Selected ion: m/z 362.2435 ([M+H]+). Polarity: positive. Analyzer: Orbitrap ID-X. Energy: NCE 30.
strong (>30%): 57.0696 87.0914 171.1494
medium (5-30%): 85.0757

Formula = C20H31N3O3
Smiles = COc1cccc(CCCNC(=O)N2CCN(C(=O)C(C)(C)C)CC2)c1
